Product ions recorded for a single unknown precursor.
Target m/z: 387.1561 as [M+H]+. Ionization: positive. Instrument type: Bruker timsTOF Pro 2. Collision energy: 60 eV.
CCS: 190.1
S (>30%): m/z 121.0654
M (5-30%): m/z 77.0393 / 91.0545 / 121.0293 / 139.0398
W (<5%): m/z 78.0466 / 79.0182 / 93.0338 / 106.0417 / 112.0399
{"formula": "C20H22N2O6", "smiles": "C(=O)(O)c1cc(CNC(=O)C2CC(=O)N(Cc3ccc(OC)cc3)C2)oc1C"}
